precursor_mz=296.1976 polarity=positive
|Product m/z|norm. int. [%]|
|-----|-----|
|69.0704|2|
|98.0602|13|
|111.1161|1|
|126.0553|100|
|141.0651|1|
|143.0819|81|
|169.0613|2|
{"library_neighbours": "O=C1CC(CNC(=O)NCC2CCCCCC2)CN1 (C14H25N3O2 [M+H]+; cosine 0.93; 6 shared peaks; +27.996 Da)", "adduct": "[M+H]+", "formula": "C15H25N3O3", "name": "3-[2-(2,5-dioxopyrrolidin-1-yl)ethyl]-1-(4-methylcycloheptyl)urea", "smiles": "CC1CCCC(NC(=O)NCCN2C(=O)CCC2=O)CC1", "instrument": "Bruker timsTOF Pro 2", "collision_energy": "20/40/60 eV combined", "ccs": "177.4"}
